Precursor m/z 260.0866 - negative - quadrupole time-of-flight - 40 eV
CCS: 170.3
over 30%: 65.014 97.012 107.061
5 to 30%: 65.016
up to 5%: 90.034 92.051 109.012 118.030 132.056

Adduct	[M-H]-
Formula	C13H15N3OS
Groups	amide, thiophene, pyrazole
Smiles	Cc1ccc(CNC(=O)c2cc(C3CC3)[nH]n2)s1
Name	5-cyclopropyl-N-[(5-methylthiophen-2-yl)methyl]-1H-pyrazole-3-carboxamide
